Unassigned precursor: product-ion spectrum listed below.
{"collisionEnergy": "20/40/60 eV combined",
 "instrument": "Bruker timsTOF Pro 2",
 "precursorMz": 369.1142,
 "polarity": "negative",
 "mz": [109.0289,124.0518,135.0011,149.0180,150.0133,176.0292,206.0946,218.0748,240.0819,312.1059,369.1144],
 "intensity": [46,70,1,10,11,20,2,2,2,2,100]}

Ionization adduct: [M-H]-. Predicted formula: C17H18N6O2S. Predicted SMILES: COc1cc(NC(=O)C2CCCN(c3ncnc4sccc34)C2)ncn1.
